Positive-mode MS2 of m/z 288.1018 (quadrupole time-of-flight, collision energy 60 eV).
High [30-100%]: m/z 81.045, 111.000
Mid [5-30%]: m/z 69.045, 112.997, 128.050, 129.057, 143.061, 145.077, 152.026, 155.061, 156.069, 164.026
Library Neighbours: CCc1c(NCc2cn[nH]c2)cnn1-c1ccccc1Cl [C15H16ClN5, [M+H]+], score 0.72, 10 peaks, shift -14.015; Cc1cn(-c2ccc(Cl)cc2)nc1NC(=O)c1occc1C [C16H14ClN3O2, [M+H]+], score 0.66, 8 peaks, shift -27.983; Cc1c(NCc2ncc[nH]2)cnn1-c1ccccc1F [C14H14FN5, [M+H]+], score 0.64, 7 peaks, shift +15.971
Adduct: [M+H]+
Candidate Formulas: C19H13NO2 (-0.4 ppm), C11H17N3O4S (+1.9 ppm), C14H14ClN5 (+2.6 ppm), C8H16ClF2N5O2 (-5.3 ppm); 39 CHNOPSFCl formulas within 10 ppm
Formula: C14H14ClN5
Fragments: 156.069 C10H8N2+; 143.061 C9H7N2+; 111.000 C6H4Cl+; 81.045 C4H5N2+; 69.045 C3H5N2+
Name: 1-(3-chlorophenyl)-N-[(1H-imidazol-2-yl)methyl]-5-methyl-1H-pyrazol-4-amine
Smiles: Cc1c(NCc2ncc[nH]2)cnn1-c1cccc(Cl)c1
